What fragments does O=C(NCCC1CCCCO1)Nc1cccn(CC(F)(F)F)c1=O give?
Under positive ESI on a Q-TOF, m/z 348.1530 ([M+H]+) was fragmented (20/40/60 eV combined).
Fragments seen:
30-100%: 193.059
5-30%: 130.123 173.053 199.032 219.038
0-5%: 81.045 95.086 143.042 163.048
